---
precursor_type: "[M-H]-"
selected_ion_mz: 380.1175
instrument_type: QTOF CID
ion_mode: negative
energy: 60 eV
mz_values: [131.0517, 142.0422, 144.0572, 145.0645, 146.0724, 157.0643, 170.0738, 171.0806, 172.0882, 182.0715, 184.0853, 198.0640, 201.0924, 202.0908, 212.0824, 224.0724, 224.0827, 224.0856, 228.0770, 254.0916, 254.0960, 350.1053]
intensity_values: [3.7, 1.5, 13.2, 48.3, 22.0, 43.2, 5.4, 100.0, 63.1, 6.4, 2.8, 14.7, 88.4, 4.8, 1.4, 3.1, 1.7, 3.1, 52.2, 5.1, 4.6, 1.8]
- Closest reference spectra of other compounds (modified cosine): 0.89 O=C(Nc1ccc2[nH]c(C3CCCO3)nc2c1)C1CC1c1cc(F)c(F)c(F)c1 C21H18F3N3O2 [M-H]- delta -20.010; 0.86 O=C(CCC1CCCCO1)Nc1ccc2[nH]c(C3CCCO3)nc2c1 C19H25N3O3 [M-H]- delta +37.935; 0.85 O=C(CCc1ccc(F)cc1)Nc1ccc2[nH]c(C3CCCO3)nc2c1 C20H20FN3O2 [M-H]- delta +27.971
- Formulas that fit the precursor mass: C21H20ClN3O2 (+1.0 ppm), C13H24ClF4N3OS (-4.5 ppm), C14H25ClFN5S2 (+6.3 ppm), C13H27Cl2F2N3OS (+7.3 ppm), C10H24FN3O9S (+8.0 ppm); 118 CHNOPSFCl formulas within 10 ppm
- Formula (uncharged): C21H20ClN3O2
- Determine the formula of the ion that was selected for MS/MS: C21H19ClN3O2-
- The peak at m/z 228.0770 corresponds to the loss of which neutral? C9H9Cl
- Deduced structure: O=C(Nc1ccc2[nH]c(C3CCCO3)nc2c1)C1CC1c1ccccc1Cl
